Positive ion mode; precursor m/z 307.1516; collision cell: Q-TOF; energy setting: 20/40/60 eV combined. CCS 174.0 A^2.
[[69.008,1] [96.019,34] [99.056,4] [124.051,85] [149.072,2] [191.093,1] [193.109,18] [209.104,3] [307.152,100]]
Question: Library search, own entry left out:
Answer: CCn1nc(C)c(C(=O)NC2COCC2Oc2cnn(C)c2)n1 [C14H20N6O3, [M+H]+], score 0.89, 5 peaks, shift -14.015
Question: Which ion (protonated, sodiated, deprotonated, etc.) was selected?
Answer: [M+H]+
Question: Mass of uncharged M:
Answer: 306.1440
Question: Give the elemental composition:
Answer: C13H18N6O3
Question: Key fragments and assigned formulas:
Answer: 193.109 C9H13N4O+, 124.051 C5H6N3O+, 99.056 C4H7N2O+, 96.019 C3H2N3O+
Question: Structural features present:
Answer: amide; alcohol; pyrrolidine; pyrazole
Question: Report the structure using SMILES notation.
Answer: CCn1ncc(C(=O)N2CC(O)C(Oc3cnn(C)c3)C2)n1
